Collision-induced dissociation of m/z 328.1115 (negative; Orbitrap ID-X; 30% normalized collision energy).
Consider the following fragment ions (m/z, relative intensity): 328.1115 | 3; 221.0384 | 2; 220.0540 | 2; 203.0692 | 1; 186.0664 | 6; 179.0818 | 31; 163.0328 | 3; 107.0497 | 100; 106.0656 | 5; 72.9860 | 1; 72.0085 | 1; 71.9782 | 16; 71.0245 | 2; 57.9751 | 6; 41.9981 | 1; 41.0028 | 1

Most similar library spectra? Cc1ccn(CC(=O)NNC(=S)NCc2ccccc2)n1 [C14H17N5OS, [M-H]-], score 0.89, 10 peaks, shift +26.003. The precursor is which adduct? [M-H]-. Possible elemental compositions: C14H17F2N3O4 (+0.2 ppm), C16H21ClFNO3 (-1.9 ppm), C17H19N3O2S (-3.1 ppm), C11H18F3N3O5 (-3.3 ppm), C15H13F2N7 (-3.9 ppm); 27 CHNOPSFCl formulas within 5 ppm. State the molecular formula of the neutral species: C17H19N3O2S. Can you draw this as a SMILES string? Cc1cccc(OCC(=O)NNC(=S)NCc2ccccc2)c1.
